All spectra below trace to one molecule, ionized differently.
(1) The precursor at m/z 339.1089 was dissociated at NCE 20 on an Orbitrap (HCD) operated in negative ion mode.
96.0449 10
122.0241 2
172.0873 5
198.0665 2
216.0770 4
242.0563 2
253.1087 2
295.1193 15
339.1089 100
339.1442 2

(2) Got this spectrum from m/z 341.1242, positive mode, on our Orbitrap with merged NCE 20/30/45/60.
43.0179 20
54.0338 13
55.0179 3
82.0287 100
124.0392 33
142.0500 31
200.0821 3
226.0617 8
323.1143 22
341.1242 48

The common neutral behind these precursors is 340.1162 from 339.1089 as [M-H]-, 340.1169 from 341.1242 as [M+H]+.
Proposed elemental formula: C17H16N4O4. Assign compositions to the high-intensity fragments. from the [M+H]+ precursor, 323.1143 C17H15N4O3+; 226.0617 C12H8N3O2+; 124.0392 C6H6NO2+; 82.0287 C4H4NO+; 54.0338 C3H4N+. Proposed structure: n1cc(C(=O)O)c(C)n1-c1cccc(NC(=O)c2c(C)noc2C)c1.
